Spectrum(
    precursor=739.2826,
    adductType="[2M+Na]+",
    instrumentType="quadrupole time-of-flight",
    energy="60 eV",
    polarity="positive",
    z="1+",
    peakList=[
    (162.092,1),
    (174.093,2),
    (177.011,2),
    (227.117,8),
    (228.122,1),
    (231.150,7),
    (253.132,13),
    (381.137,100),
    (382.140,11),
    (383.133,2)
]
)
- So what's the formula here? C18H22N4O2S
- Groups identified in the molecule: amide; tertiary amine; benzene ring; thiazole
- In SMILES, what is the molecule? CC(C(=O)Nc1nccs1)N1CCCN(C(=O)c2ccccc2)CC1
